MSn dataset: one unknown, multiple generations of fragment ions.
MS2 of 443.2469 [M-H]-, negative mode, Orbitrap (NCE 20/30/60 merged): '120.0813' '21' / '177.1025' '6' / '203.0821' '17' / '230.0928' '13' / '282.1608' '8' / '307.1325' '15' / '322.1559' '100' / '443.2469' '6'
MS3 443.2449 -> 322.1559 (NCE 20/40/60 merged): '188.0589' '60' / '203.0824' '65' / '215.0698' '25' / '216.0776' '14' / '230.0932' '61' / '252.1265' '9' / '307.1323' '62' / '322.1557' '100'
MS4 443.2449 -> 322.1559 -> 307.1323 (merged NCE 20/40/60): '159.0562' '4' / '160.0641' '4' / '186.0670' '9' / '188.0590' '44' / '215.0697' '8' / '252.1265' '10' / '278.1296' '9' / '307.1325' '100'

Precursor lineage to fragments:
C27H31N4O2- -(C8H11N)-> C19H20N3O2- -(CH3)-> C18H17N3O2-
formula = C27H32N4O2
smiles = Cc1ccc(NC(=O)Cn2c(C(C)C)nc3c(c2=O)CN(Cc2ccccc2)CC3)cc1C
